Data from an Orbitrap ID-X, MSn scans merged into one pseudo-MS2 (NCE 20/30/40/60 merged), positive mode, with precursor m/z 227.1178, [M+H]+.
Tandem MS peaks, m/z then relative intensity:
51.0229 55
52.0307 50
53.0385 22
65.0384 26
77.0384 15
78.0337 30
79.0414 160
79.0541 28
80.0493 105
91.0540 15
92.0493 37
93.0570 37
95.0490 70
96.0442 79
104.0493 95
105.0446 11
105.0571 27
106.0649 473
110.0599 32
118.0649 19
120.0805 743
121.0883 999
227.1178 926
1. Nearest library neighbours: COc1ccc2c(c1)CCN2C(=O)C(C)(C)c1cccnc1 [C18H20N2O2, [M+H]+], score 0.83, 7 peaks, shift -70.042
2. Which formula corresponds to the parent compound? C14H14N2O
3. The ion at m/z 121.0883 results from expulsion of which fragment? C6H4NO
4. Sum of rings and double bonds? 9
5. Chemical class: Carbonyl compounds
6. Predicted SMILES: CC(C)(C(=O)c1cccnc1)c1cccnc1
7. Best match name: metyrapone
